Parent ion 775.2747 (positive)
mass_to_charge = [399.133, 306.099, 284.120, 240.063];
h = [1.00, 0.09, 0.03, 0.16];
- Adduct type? [2M+Na]+
- Neutral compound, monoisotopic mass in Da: 376.1423
- Formula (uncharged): C22H20N2O4
- Precursor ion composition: C44H40N4NaO8+
- Structural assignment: CC(NC(=O)c1occc1COc1ccccc1)c1ccc2c(c1)CC(=O)N2
- Identity: N-[1-(2-oxo-2,3-dihydro-1H-indol-5-yl)ethyl]-3-(phenoxymethyl)furan-2-carboxamide
- Which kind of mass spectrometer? Bruker timsTOF Pro 2
- Which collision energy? 60 eV
- Collision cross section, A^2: 260.0
